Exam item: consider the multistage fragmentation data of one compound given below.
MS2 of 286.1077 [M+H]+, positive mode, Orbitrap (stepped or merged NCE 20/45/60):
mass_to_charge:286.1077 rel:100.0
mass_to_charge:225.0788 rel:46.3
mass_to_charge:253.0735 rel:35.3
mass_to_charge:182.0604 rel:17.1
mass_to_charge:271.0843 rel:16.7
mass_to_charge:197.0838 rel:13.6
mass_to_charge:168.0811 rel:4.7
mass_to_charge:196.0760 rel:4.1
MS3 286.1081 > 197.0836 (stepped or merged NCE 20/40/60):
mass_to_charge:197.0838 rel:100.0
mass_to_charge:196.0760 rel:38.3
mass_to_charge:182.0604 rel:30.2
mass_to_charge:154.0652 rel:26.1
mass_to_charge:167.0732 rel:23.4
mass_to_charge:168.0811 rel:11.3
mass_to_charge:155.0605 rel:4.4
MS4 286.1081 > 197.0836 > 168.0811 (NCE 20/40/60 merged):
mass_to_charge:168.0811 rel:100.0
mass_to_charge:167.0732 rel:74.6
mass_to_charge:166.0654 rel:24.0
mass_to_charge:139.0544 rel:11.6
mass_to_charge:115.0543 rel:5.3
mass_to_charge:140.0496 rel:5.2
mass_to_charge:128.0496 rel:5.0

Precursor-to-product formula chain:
C16H16NO4+ -(C3H5O3)-> C13H11NO+ -(CHO)-> C12H10N+
{"formula": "C16H15NO4", "smiles": "COc1cc2c(c(OC)c1O)c(=O)c1ccccc1n2C"}
